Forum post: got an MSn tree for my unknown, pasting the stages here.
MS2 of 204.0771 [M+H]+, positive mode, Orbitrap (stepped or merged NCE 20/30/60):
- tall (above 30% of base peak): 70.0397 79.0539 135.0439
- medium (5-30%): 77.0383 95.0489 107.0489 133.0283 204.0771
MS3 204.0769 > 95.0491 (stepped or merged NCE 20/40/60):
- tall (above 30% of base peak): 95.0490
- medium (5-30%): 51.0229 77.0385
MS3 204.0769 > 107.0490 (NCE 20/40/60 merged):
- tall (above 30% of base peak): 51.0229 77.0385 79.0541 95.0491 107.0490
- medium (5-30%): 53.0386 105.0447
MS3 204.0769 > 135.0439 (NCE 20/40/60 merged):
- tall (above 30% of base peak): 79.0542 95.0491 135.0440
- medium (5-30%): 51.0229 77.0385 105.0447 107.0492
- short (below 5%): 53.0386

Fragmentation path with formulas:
C10H10N3O2+ -(C4H3N3O)-> C6H7O+
C10H10N3O2+ -(C3H3N3O)-> C7H7O+
C10H10N3O2+ -(C2H3N3)-> C8H7O2+
Which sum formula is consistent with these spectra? C10H9N3O2
Structure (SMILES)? O=C(O)c1ccccc1Cn1cncn1
